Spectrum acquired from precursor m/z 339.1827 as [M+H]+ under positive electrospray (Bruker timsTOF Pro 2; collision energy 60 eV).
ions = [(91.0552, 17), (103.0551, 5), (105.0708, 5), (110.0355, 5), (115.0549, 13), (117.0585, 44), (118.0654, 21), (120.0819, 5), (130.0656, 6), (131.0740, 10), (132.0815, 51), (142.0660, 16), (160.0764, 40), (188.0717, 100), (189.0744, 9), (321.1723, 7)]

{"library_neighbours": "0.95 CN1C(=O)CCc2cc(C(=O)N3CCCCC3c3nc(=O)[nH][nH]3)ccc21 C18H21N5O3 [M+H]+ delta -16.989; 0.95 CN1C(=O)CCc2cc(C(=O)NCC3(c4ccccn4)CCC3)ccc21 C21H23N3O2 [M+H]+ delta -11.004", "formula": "C19H22N4O2", "diagnostic_ions": "91.0552 = benzyl/tropylium", "smiles": "CN1C(=O)CCc2cc(C(=O)Nc3cc(C4CCCC4)[nH]n3)ccc21", "name": "N-(5-cyclopentyl-1H-pyrazol-3-yl)-1-methyl-2-oxo-1,2,3,4-tetrahydroquinoline-6-carboxamide"}
